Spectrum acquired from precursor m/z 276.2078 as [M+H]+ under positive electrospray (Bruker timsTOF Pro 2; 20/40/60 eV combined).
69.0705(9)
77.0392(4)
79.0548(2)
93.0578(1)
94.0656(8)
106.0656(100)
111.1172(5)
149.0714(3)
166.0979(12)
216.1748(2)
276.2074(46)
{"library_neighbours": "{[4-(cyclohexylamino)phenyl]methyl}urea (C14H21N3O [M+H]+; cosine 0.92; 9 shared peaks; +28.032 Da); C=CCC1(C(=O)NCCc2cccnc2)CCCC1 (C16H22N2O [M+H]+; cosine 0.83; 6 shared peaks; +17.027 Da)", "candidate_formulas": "C13H26FN3O2 (-1.4 ppm), C16H25N3O (+2.8 ppm), C14H30NO2P (-3.2 ppm), C15H30ClNO (-3.9 ppm), C13H29N3OS (-9.5 ppm); 6 CHNOPSFCl formulas within 10 ppm", "formula": "C16H25N3O", "precursor_ion": "C16H26N3O+", "groups": "aniline nitrogen, urea, benzene ring", "name": "[(4-{[(2-methylcyclohexyl)methyl]amino}phenyl)methyl]urea", "smiles": "C(N)(=O)NCc1ccc(NCC2CCCCC2C)cc1"}
